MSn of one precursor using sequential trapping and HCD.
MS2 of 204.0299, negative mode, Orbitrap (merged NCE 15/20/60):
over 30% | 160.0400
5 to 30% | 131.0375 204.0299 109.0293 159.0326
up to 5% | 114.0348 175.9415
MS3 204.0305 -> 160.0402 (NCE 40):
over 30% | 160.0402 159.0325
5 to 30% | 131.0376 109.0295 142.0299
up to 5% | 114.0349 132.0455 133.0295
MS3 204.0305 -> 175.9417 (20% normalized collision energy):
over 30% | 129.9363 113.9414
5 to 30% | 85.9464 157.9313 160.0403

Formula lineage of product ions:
C10H6NO4- -(CO2)-> C9H6NO2-
What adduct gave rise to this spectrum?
[M-H]-
What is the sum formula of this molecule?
C10H7NO4
Predicted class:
Phenylpropanoids and polyketides > Cinnamic acids and derivatives > Hydroxycinnamic acids and derivatives
Report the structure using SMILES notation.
Oc1cc(C=C(C#N)C(=O)O)ccc1O
Common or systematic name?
AG 30
